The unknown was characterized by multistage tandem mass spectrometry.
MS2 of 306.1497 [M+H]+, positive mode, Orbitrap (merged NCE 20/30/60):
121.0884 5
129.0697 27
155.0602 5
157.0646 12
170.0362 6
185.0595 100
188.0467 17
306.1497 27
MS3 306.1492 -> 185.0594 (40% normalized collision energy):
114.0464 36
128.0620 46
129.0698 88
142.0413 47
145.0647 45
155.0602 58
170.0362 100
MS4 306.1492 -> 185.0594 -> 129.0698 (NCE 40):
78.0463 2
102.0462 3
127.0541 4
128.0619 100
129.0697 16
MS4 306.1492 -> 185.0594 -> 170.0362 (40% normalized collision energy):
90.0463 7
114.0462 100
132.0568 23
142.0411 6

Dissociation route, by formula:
C20H20NO2+ -(C8H11N)-> C12H9O2+ -(C2O2)-> C10H9+
C20H20NO2+ -(C8H11N)-> C12H9O2+ -(CH3)-> C11H6O2+
formula	C20H19NO2
smiles	COc1c(C(=O)Nc2ccc(C)cc2C)ccc2ccccc12
